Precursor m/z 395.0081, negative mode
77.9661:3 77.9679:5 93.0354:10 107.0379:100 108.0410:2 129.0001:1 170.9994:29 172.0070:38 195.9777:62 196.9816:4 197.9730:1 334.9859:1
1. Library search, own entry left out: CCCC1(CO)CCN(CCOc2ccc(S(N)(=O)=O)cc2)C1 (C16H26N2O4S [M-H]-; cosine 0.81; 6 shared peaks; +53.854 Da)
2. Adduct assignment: [M-H]-
3. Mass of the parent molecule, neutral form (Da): 396.0158
4. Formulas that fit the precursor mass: C10H11F3O13 (+0.5 ppm), C19H13N2O2PS2 (-0.6 ppm), C12H14ClF5N2OS2 (-0.6 ppm), C14H12ClF3N2O4S (-1.2 ppm), C15H4F4N4O5 (+9.1 ppm); 249 CHNOPSFCl formulas within 10 ppm
5. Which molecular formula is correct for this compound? C14H12ClF3N2O4S
6. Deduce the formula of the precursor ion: C14H11ClF3N2O4S-
7. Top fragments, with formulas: 195.9777 C6H2ClF3NO-, 172.0070 C6H6NO3S-
8. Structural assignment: NS(=O)(=O)c1ccc(OCCn2cc(C(F)(F)F)cc(Cl)c2=O)cc1
9. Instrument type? Bruker timsTOF Pro 2
10. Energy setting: 40 eV
11. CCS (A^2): 189.5
